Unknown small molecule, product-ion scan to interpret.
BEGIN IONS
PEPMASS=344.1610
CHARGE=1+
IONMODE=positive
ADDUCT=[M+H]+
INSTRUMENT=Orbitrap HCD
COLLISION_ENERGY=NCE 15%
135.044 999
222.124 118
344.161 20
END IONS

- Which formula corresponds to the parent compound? C18H21N3O4
- Deduced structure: CC(C)(C)c1noc(C2CC(=O)N(Cc3ccc4c(c3)OCO4)C2)n1
